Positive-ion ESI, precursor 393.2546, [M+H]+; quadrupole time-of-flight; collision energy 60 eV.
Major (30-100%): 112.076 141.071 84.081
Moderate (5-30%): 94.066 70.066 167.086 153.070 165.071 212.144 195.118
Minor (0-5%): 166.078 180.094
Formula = C25H32N2O2
Smiles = CCCC(=O)N1CCC(C(=O)N2CCCC2Cc2cccc3ccccc23)CC1
